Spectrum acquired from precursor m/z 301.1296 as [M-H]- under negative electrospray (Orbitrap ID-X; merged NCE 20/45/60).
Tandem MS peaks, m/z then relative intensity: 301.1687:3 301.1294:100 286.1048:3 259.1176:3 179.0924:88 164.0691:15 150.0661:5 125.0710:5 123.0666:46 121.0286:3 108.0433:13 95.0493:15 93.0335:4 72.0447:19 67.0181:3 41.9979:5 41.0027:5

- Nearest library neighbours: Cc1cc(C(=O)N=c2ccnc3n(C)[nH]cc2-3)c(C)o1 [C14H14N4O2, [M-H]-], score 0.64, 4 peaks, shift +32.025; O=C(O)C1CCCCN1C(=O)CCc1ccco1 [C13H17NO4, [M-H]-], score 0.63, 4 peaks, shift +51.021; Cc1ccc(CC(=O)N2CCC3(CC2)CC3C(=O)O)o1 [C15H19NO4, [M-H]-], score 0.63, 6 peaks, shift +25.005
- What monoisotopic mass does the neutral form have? 302.1379
- What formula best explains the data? C15H18N4O3
- What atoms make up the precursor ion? C15H17N4O3-
- Connectivity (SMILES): Cc1cc(C(=O)Nc2nn(C)c3c2CC(C)C(=O)N3)c(C)o1
